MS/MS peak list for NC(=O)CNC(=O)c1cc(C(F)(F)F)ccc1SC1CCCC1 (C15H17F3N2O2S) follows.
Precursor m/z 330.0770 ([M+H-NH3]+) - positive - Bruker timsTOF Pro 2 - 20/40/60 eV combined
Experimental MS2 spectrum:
234.020=100
255.045=78
273.055=23
204.993=20
235.028=19
215.014=12
186.051=12
229.030=11
